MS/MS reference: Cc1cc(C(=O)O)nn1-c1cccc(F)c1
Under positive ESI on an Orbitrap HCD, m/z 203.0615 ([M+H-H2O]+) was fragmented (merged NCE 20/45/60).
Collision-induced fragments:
{"peakList": {"107.029": 279, "113.040": 104, "123.035": 79, "128.050": 96, "133.033": 232, "134.040": 147, "148.056": 163, "160.043": [1000, "C9H5FN2+"]}}
